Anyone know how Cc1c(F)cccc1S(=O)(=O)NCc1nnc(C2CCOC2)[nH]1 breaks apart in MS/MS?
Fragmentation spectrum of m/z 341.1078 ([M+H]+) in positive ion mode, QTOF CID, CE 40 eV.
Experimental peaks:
mz = [68.050, 83.029, 108.055, 109.045, 122.072, 134.072, 152.082, 167.094, 341.107]
intensity = [61, 36, 61, 491, 999, 75, 236, 36, 26]
assignment = ["", "", "C5H6N3+", "C7H6F+", "C6H8N3+", "C7H8N3+", "C7H10N3O+", "", "C14H18FN4O3S+"]
Collision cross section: 178.2
